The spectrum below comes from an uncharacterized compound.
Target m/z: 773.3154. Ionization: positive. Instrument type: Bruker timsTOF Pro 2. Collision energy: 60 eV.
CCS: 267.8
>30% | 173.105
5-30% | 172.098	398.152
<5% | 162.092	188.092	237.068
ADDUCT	[2M+Na]+
FORMULA	C19H25N3O3S
GROUPS	aniline nitrogen; sulfonamide; benzene ring; imidazole
SMILES	CCc1nc(S(=O)(=O)N2CCOc3c(C)cc(C)cc32)cn1CC1CC1
